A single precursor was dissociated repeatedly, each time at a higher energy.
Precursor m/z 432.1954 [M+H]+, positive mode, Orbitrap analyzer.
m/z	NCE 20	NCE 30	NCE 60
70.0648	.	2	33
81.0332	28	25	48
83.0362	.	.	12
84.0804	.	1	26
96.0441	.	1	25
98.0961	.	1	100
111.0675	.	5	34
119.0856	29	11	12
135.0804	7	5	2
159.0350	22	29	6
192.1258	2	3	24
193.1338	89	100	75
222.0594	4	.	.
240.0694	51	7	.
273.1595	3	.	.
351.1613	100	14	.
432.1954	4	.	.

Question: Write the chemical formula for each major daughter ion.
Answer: 240.0694 C11H14NO3S+, 193.1338 C11H17N2O+, 192.1258 C11H16N2O+, 159.0350 C6H9NO2S+, 111.0675 C6H9NO+, 98.0961 C6H12N+, 96.0441 C5H6NO+, 84.0804 C5H10N+
Question: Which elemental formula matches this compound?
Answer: C22H29N3O4S
Question: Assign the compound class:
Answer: Ethers
Question: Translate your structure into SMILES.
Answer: C(=O)(C[S+]([O-])Cc1ccco1)NCC=CCOc1cc(CN2CCCCC2)ccn1
Question: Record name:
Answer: lafutidine
